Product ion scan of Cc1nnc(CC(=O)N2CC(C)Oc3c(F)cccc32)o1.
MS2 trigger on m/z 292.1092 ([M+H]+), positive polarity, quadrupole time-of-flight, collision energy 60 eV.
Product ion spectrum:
| m/z | rel. int. | ion |
|---|---|---|
| 166.067 | 160 | C9H9FNO+ |
| 152.051 | 109 | C8H7FNO+ |
| 151.043 | 205 | C8H6FNO+ |
| 138.035 | 999 | C7H5FNO+ |
| 137.028 | 110 | C7H4FNO+ |
| 127.043 | 96 | C6H6FNO+ |
| 126.036 | 170 | C6H5FNO+ |
| 124.020 | 330 | C6H3FNO+ |
| 118.065 | 114 | C8H8N+ |
| 111.025 | 298 | C6H4FO+ |
| 98.041 | 166 | C5H5FN+ |
| 97.037 | 108 |  |
| 96.025 | 143 | C5H3FN+ |
| 91.055 | 116 |  |
| 83.029 | 374 | C5H4F+ |
CCS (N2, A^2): 166.9
